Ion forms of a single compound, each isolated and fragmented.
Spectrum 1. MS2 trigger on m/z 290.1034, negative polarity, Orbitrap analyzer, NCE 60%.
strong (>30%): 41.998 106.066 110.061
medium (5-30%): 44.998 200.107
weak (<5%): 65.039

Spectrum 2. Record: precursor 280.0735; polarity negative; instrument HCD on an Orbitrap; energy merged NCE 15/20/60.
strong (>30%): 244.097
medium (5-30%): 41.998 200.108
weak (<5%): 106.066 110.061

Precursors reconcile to 245.1052 from 290.1034 as [M+HCOO]-, 245.1041 from 280.0735 as [M+Cl]-.
1. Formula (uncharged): C14H15NO3
2. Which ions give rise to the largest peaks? from the [M+HCOO]- precursor, 110.061 C6H8NO-, 106.066 C7H8N-, 44.998 CHO2-, 41.998 CNO-
3. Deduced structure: Cc1ccc(NC(=O)C2CC=CC2)cc1C(=O)O
